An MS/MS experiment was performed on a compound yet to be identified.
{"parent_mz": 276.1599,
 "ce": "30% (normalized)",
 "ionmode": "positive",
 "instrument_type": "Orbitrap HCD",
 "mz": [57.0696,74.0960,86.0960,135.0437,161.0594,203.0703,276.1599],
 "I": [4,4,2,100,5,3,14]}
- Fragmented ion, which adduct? [M+H]+
- Uncharged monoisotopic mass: 275.1521
- formula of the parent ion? C16H22NO3+
- Key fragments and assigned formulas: 203.0703 C12H11O3+, 161.0594 C10H9O2+, 135.0437 C8H7O2+, 74.0960 C4H12N+, 57.0696 C4H9+
- Give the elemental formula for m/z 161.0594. C10H9O2+
- Which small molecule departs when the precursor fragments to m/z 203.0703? C4H11N
- Informative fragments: 135.0437 = methylenedioxybenzyl or methoxybenzoyl; 57.0696 = butyl cation
- Which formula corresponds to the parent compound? C16H21NO3
- Ring/double-bond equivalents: 7
- Class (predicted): Organoheterocyclic compounds / Benzodioxoles
- Structural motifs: amide, benzene ring
- Give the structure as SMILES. CC(C)CNC(=O)C=CCCc1ccc2c(c1)OCO2
- Molecule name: 4,5-Dihydropiperlonguminine
